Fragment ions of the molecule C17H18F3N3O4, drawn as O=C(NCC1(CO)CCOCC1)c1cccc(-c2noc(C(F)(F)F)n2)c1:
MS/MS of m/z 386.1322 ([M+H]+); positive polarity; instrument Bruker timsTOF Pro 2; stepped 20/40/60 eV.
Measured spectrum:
STRONG [30-100%]: 241.0235, 368.1225, 386.1330 | MEDIUM [5-30%]: 116.0379, 144.0327, 258.0495 | WEAK [0-5%]: 90.0348, 111.0815, 163.0312, 165.0266, 193.0222, 213.0276
Collision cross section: 191.1
